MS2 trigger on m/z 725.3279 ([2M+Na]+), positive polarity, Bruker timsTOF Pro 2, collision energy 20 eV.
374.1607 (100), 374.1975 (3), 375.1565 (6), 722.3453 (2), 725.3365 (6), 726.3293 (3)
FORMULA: C19H21N5O2
